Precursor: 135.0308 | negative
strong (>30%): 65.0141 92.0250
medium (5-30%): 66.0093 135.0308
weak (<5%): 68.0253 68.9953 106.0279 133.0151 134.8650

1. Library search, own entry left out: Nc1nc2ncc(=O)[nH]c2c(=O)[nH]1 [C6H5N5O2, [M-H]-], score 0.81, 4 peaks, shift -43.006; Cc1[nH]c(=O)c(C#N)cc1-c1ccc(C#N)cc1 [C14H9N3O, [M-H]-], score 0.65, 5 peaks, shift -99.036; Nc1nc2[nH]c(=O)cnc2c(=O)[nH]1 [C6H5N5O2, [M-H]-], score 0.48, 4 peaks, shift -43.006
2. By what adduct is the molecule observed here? [M-H]-
3. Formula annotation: C5H4N4O
4. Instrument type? Orbitrap ID-X
5. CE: 45% (normalized)
